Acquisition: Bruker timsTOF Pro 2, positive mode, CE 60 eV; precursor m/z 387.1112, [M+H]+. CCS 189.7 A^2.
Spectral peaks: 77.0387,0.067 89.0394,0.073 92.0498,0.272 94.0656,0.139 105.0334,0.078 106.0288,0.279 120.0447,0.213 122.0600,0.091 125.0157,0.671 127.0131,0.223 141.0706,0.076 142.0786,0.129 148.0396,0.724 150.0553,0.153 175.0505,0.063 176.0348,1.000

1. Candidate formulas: C20H19ClN2O4 (+1.5 ppm), C10H17ClF2N8O4 (+2.6 ppm), C16H12F2N8O2 (-3.1 ppm), C19H16F2N4OS (+6.8 ppm), C15H17ClF2N6O2 (-7.9 ppm); 165 CHNOPSFCl formulas within 10 ppm
2. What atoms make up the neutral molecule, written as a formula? C20H19ClN2O4
3. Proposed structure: O=C1COc2cc(C(=O)NC3(Cc4ccc(Cl)cc4)CCOC3)ccc2N1
